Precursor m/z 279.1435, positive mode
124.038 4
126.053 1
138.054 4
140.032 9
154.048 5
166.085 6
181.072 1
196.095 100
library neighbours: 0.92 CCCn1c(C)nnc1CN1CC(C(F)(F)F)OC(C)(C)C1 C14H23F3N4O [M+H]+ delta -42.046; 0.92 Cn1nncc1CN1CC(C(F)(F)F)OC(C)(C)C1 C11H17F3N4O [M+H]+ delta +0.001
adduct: [M+H]+
formula: C11H17F3N4O
precursor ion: C11H18F3N4O+
groups: tertiary amine; morpholine; trifluoromethyl
smiles: Cn1cnnc1CN1CC(C(F)(F)F)OC(C)(C)C1
instrument: Bruker timsTOF Pro 2
collision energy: 40 eV
ccs: 162.8
